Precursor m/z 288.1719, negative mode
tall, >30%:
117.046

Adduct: [M-H]-
Neutral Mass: 289.1790
Formula: C16H23N3O2
Fragments: 117.046 C7H5N2-
Smiles: C(=O)(NCC(CC)(CC)CCO)c1nc2ccccc2[nH]1
Name: N-(2,2-diethyl-4-hydroxybutyl)-1H-1,3-benzodiazole-2-carboxamide
Instrument: Bruker timsTOF Pro 2
Collision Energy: 60 eV
Ccs: 174.3
